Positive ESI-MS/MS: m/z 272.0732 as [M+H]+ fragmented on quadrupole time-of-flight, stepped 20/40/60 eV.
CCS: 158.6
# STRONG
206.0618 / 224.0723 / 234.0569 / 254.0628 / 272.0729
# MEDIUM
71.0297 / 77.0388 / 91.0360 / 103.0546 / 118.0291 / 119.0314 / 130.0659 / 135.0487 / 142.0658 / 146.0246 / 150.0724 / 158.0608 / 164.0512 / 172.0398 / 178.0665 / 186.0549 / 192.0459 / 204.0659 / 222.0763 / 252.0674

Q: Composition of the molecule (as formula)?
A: C12H11F2NO4
Q: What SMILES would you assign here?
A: c1c(NC(=O)C2(C)CC2(F)F)ccc(O)c1C(=O)O
Q: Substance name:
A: 5-(2,2-difluoro-1-methylcyclopropaneamido)-2-hydroxybenzoic acid
